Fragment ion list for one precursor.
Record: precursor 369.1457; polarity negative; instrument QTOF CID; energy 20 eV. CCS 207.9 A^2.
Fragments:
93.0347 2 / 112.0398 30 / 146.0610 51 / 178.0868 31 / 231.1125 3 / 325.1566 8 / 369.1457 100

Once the [M-H]- adduct is accounted for, M = 369.1457 + 1.0073 = 370.1530 Da.
90 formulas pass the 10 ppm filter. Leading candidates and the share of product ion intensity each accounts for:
C20H22N2O5 +0.3 ppm, 100%
C13H22N8O3S -1.6 ppm, 100%
C15H23ClN6O3 +2.6 ppm, 100%
C17H23FN2O6 -2.8 ppm, 100%
C14H23N6O4P +3.1 ppm, 100%
Tied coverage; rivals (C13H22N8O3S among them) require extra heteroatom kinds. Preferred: C20H22N2O5, +0.3 ppm, RDBE 11.
Sub-formulas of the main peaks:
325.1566 C19H21N2O3-, loss of carbon dioxide (CO2)
178.0868 C10H12NO2-, loss of C10H9NO3
146.0610 C9H8NO-, loss of C11H13NO4
112.0398 C5H6NO2-, loss of C15H15NO3
Structural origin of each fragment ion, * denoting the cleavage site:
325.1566 *c1cc(CN(C)C(=O)CCN2C(=O)CCc3ccccc32)oc1C
178.0868 *CCC(=O)N(C)Cc1cc(*)c(C)o1
146.0610 *N1C(=O)CCc2ccccc21
The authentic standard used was 2-methyl-5-{[N-methyl-3-(2-oxo-1,2,3,4-tetrahydroquinolin-1-yl)propanamido]methyl}furan-3-carboxylic acid, C20H22N2O5, SMILES OC(=O)c1cc(CN(C)C(=O)CCN2C(=O)CCc3ccccc32)oc1C.
